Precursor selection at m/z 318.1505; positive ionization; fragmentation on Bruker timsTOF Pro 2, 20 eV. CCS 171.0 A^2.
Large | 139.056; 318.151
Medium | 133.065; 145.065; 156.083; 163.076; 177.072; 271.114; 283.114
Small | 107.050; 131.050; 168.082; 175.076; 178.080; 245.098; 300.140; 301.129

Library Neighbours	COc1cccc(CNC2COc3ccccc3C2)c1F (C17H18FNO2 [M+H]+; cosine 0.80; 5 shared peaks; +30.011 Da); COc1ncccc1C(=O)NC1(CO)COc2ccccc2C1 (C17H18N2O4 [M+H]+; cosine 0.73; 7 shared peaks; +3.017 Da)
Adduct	[M+H]+
Neutral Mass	317.1427
Formula	C18H20FNO3
Smiles	COc1cccc(CNC2(CO)COc3ccccc3C2)c1F
